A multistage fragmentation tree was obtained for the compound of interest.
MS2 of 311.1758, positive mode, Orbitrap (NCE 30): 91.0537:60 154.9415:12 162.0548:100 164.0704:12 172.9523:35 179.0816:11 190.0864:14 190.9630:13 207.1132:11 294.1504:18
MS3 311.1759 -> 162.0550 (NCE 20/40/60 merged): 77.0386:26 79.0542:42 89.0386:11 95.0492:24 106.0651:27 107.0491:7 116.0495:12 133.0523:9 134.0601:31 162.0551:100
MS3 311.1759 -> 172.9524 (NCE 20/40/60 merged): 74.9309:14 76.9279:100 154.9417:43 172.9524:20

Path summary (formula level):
C19H23N2O2+ -(C10H15N)-> C9H8NO2+
Precursor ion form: [M+H-H2O]+. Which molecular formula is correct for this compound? C19H24N2O3. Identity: labetalol. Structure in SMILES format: CC(CCc1ccccc1)NCC(O)c1ccc(O)c(C(N)=O)c1.
